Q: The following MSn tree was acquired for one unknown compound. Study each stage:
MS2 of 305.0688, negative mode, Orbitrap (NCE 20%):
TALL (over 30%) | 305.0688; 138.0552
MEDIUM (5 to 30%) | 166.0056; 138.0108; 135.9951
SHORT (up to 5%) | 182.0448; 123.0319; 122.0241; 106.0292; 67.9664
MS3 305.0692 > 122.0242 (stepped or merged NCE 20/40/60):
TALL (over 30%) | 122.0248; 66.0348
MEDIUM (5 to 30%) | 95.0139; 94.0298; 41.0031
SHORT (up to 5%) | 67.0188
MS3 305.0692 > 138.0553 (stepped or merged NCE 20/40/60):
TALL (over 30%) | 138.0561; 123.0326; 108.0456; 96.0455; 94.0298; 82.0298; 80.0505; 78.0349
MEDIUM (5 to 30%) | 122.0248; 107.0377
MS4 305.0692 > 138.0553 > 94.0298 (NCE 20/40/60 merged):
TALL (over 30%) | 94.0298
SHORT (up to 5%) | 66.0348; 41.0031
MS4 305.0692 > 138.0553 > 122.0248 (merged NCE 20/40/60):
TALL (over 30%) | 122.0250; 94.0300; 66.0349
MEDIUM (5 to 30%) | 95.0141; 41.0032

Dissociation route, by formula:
C15H14ClN2O3- -(C9H10ClNO)-> C6H4NO2-
C15H14ClN2O3- -(C8H6ClNO)-> C7H8NO2- -(C2H4O)-> C5H4NO-
C15H14ClN2O3- -(C8H6ClNO)-> C7H8NO2- -(CH4)-> C6H4NO2-
Adduct: [M-H]-
Formula: C15H15ClN2O3
Smiles: COc1cn(C)c(C(=O)NCc2ccc(Cl)cc2)cc1=O
